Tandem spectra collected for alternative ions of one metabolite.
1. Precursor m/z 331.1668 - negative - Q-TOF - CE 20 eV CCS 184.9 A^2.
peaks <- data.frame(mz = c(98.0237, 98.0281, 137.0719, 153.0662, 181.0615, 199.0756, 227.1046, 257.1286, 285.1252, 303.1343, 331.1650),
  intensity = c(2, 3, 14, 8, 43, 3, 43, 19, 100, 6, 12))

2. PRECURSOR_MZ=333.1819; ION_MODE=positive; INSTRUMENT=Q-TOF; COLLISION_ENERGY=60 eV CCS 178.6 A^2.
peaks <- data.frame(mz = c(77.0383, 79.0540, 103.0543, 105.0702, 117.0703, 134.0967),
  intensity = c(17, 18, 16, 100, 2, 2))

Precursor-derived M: 332.1741 from 331.1668 as [M-H]-, 332.1746 from 333.1819 as [M+H]+.
Formula: C18H24N2O4
Fragments: from the [M+H]+ precursor, 105.0702 C8H9+; 103.0543 C8H7+; 79.0540 C6H7+; 77.0383 C6H5+
Smiles: CCOC(=O)C(C)NC(=O)C1CC(=O)N(CCc2ccccc2)C1
